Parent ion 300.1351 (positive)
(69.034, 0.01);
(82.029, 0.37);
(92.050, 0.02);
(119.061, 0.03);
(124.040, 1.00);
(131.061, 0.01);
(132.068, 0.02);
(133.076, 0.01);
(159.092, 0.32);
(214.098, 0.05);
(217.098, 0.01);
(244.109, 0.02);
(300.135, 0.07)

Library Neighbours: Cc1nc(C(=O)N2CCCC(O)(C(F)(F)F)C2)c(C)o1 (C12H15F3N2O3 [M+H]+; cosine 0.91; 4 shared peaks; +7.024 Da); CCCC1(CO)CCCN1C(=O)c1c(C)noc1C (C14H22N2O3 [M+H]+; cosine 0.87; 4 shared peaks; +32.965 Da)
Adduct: [M+H]+
Formula: C16H17N3O3
Fragments: 159.092 C10H11N2+; 124.040 C6H6NO2+; 82.029 C4H4NO+
Smiles: O=C1Nc2ccccc2N(C(=O)c2c(C)noc2C)CC1C
Instrument: Bruker timsTOF Pro 2
Collision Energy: stepped 20/40/60 eV
Ccs: 168.6
